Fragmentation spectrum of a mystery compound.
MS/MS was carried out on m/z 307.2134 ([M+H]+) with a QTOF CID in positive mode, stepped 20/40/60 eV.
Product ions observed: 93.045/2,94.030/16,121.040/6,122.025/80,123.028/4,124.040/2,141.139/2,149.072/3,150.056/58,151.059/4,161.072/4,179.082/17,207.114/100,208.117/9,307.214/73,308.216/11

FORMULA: C16H26N4O2
RDBE: 6
GROUPS: amide; tertiary amine; pyridine; piperazine
SMILES: CCOc1ncccc1C(=O)NCC(C)N1CCN(C)CC1
